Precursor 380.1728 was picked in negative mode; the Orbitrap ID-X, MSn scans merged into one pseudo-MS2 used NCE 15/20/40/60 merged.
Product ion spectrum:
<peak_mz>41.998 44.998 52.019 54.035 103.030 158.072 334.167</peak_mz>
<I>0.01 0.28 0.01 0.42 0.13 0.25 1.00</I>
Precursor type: [M+HCOO]-. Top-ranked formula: C19H21N5O. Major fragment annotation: 334.167 C19H20N5O-; 158.072 C9H8N3-. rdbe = 12. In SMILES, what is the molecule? CN(C)c1cccc(C(=O)NCc2cc(-c3cccnc3)nn2C)c1.
